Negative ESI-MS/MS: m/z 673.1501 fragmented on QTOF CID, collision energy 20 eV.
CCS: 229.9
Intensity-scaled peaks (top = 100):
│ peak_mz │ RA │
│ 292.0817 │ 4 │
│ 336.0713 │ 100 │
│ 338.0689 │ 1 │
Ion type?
[2M-H]-
Based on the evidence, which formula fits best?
C16H16FNO4S
Degrees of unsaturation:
9
Functional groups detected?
carboxylic acid, sulfonamide, benzene ring, piperidine, aryl fluoride
Suggested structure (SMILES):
O=C(O)C1CCCN(S(=O)(=O)c2ccc3ccccc3c2F)C1
